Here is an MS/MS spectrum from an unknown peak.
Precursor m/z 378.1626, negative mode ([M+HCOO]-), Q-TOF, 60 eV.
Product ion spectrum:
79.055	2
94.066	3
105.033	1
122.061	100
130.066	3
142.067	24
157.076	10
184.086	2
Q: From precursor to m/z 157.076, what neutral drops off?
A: C9H13F2NO3
Q: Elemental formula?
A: C18H21F2N3O
Q: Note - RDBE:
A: 9
Q: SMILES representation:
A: n1(-c2ccc(CNC(=O)CC3CCC(F)(F)C3)c(C)c2)cccn1
